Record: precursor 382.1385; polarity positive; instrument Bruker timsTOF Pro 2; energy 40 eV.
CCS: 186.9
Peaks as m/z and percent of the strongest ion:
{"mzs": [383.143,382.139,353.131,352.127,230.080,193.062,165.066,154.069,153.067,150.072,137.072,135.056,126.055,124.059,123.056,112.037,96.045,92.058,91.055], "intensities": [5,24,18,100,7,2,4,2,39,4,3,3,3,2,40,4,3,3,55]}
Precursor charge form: [M+H]+
Formula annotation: C18H18F3N3O3
SMILES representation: O=C(Cn1cnc2c(c1=O)COCC2)N(Cc1ccccc1)CC(F)(F)F
Library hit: N-benzyl-2-{4-oxo-3H,4H,5H,7H,8H-pyrano[4,3-d]pyrimidin-3-yl}-N-(2,2,2-trifluoroethyl)acetamide
